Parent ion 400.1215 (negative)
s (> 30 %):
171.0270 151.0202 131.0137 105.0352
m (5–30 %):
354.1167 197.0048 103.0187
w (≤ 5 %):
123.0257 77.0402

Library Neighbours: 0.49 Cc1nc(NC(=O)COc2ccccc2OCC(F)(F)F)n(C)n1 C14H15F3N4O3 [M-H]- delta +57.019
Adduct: [M+HCOO]-
Candidate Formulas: C8H21F3N5O5P (+0.2 ppm), C17H19F2NO5 (+0.5 ppm), C7H21Cl2F2N9O (+5.3 ppm), C11H22ClN5O6 (-7.2 ppm); 81 CHNOPSFCl formulas within 10 ppm
Formula: C17H19F2NO5
Neutral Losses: CH2O2 (formic acid from the adduct) to 354.1167
Groups: amide; alcohol; benzene ring
Smiles: O=C(Cc1ccc2c(c1)OC(F)(F)O2)NC1CC(O)C12CCOCC2
Instrument: Bruker timsTOF Pro 2
Collision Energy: 40 eV
Ccs: 187.5
